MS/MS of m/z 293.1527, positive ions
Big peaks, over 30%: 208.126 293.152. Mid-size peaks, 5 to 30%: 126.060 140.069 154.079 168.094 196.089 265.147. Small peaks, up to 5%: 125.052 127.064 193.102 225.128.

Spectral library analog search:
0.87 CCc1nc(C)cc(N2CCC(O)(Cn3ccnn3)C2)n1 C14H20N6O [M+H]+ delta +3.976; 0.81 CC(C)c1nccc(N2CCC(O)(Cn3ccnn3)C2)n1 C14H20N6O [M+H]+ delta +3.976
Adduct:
[M+H]+
Candidate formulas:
C12H24N2O4S (-0.9 ppm), C15H20F4O (+1.4 ppm), C13H17FN6O (+2.2 ppm), C12H22ClFN4O (-4.1 ppm), C17H21FO3 (-7.0 ppm); 24 CHNOPSFCl formulas within 10 ppm
Give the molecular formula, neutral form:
C13H17FN6O
For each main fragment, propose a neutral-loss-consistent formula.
208.126 C11H15FN3+; 154.079 C7H9FN3+; 126.060 C6H7FN2+
SMILES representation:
c1cnnn1CC1(O)CCN(c2ncnc(CC)c2F)C1
Structure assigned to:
1-(6-ethyl-5-fluoropyrimidin-4-yl)-3-[(1H-1,2,3-triazol-1-yl)methyl]pyrrolidin-3-ol
Which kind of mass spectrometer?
Bruker timsTOF Pro 2
Energy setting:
20/40/60 eV combined
Collision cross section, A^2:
162.9
